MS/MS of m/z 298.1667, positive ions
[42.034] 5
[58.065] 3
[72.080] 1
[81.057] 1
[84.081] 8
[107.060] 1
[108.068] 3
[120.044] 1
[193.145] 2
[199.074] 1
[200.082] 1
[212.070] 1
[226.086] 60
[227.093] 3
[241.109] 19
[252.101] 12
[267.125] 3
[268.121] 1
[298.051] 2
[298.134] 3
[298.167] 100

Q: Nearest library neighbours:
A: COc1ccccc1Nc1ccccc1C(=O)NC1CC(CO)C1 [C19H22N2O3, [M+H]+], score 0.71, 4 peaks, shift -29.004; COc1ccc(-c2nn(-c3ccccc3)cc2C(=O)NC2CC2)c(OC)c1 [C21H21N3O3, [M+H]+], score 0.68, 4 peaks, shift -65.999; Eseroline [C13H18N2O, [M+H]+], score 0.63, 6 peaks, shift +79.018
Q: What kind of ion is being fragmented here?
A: [M+H]+
Q: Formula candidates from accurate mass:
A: C8H21ClFN9 (+0.6 ppm), C16H19N5O (+1.6 ppm), C12H24FNO6 (+2.2 ppm), C14H24N3O2P (-4.0 ppm), C15H24ClN3O (-4.6 ppm); 9 CHNOPSFCl formulas within 5 ppm
Q: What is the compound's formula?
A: C16H19N5O
Q: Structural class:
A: Organic nitrogen compounds > Organonitrogen compounds > Amines
Q: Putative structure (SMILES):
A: C1CN(c2cc3c(nn2)Oc2ccccc2N3C)CCN1C
Q: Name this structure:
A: Pipofezine
Q: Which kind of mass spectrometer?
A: Orbitrap ID-X
Q: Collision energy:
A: merged NCE 15/20/45/60
